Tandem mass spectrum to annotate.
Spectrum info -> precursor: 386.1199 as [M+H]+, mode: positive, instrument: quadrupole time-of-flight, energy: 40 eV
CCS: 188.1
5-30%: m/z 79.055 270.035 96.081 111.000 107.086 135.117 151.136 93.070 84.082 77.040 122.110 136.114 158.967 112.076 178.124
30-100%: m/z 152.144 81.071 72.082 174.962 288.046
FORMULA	C18H24ClNO4S
GROUPS	amide, benzene ring, morpholine, aryl chloride
SMILES	CC1(C)CN(C(=O)CS(=O)(=O)c2ccc(Cl)cc2)CC2(CCCC2)O1
